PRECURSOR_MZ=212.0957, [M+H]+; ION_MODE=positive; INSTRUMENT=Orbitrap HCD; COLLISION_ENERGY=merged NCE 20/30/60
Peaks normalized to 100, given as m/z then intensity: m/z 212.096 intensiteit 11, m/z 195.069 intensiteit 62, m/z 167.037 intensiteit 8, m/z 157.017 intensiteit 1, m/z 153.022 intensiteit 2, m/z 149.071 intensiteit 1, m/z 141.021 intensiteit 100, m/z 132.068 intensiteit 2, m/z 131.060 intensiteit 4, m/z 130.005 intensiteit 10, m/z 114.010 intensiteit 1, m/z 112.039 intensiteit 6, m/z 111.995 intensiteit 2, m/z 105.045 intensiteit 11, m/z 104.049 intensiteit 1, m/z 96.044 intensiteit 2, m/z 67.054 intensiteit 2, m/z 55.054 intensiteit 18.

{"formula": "C10H14ClN3", "smiles": "NC1CCN(c2cccc(Cl)n2)CC1"}
